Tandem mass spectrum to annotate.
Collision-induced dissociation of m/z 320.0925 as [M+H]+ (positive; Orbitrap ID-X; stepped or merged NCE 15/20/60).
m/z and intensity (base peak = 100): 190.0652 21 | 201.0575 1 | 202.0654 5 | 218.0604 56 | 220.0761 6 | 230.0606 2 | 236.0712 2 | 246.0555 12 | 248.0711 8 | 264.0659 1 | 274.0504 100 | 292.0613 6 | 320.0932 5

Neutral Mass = 319.0845
Precursor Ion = C19H14NO4+
Fragments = 274.0504 C17H8NO3+, 248.0711 C16H10NO2+, 246.0555 C16H8NO2+, 218.0604 C15H8NO+, 190.0652 C14H8N+
Neutral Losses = C2H6O (ethanol) to 274.0504, C3H6O2 (C3H6O2 (methyl acetate or propionic acid)) to 246.0555
Formula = C19H13NO4
Rdbe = 14
Class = Benzenoids / Anthracenes
Groups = ester, ketone, benzene ring, pyridine
Name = NQDI-1
Smiles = c1ccc2c(c1)-c1c(C(=O)OCC)c(=O)[nH]c3cccc(c13)C2=O
